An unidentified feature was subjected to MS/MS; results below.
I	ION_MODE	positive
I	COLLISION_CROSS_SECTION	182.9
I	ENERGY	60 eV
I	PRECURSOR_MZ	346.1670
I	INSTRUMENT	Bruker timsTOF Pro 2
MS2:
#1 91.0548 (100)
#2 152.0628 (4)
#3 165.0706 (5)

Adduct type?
[M+H]+
Give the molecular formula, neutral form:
C20H19N5O
Detected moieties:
methoxy; benzene ring; imidazole; pyrimidine
Which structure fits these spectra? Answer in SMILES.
COc1ccccc1C(Nc1ncnc2c1ncn2C)c1ccccc1
